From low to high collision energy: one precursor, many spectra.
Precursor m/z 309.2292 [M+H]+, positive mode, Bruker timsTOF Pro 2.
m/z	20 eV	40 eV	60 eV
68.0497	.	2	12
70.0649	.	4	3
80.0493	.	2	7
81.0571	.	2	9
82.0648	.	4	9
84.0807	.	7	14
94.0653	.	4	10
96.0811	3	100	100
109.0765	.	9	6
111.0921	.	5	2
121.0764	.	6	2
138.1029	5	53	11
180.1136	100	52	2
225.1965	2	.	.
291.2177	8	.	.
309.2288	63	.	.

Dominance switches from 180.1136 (C9H14N3O+) to 96.0811 (C6H10N+) across the collision energy range.
- Which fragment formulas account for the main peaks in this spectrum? 180.1136 C9H14N3O+, 138.1029 C7H12N3+, 96.0811 C6H10N+, 94.0653 C6H8N+, 84.0807 C5H10N+, 68.0497 C4H6N+
- Which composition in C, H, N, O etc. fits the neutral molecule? C16H28N4O2
- Identify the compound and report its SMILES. C1(NCC2(O)CCCCC2)CCCN(Cc2noc(C)n2)C1
